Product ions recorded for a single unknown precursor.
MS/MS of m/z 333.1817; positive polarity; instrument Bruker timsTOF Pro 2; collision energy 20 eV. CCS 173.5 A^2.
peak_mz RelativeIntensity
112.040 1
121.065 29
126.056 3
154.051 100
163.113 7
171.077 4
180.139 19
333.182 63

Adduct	[M+H]+
Formula	C18H24N2O4
Smiles	COc1ccc(CCC(C)NC(=O)CCN2C(=O)CCC2=O)cc1
